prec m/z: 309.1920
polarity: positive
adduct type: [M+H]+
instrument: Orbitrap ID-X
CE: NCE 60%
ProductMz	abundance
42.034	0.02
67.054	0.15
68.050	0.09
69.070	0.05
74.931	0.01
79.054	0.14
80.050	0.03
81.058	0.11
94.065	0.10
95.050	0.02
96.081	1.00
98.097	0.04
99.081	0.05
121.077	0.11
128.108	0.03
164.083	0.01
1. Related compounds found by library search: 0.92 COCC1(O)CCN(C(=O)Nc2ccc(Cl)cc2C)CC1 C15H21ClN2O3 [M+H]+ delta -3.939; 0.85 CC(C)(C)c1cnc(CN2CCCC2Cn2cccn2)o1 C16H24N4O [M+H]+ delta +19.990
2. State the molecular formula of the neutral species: C15H24N4O3
3. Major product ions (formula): 121.077 C7H9N2+; 96.081 C6H10N+; 94.065 C6H8N+; 81.058 C5H7N+; 79.054 C6H7+; 69.070 C5H9+; 68.050 C4H6N+; 67.054 C5H7+
4. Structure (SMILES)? COCC1(O)CCN(C(=O)NC2CCc3[nH]ncc3C2)CC1
